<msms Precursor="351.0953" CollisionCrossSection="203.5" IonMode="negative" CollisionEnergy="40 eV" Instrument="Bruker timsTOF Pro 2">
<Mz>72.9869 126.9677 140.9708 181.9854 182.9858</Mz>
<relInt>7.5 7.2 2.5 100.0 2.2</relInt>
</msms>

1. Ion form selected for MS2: [M-H]-
2. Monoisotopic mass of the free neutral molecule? 352.1028
3. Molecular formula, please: C15H20N4O2S2
4. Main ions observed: 181.9854 C6H4N3S2-
5. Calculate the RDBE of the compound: 8
6. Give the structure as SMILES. c1(NC(=O)NCCC2CC(OCC)C2)nnc(-c2ccsc2)s1
